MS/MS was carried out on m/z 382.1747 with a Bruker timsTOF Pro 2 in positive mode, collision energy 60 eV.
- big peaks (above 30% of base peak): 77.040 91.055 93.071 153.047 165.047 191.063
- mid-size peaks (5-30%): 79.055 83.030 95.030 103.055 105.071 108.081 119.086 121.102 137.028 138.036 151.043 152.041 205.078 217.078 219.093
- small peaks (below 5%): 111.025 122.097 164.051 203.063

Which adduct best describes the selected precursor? [M+H]+. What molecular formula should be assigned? C19H22F3N3O2. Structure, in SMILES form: CC(F)(F)C(=O)NC1C2CCCN(c3nc4c(F)cccc4o3)C2C1(C)C.
